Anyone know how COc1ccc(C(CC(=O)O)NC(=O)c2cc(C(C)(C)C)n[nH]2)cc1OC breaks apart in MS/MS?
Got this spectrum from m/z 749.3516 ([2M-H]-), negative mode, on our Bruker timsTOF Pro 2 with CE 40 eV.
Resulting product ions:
<pre>
166.0977 | 16 [C8H12N3O-]
166.1025 | 3
207.0658 | 10 [C11H11O4-]
374.1724 | 100 [C19H24N3O5-]
</pre>
